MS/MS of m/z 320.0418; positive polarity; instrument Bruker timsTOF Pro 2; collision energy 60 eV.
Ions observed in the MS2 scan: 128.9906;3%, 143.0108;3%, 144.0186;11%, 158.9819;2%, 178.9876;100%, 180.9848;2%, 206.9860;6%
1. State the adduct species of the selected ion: [M+H]+
2. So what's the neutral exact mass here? 319.0335
3. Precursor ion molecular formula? C12H10ClF3N3O2+
4. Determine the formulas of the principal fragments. 178.9876 C7H3ClF3+, 143.0108 C7H2F3+
5. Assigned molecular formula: C12H9ClF3N3O2
6. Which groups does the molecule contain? amide; benzene ring; trifluoromethyl; aryl chloride
7. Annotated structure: c1(C)nc(CNC(=O)c2cc(Cl)cc(C(F)(F)F)c2)no1
8. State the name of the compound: 3-chloro-N-[(5-methyl-1,2,4-oxadiazol-3-yl)methyl]-5-(trifluoromethyl)benzamide
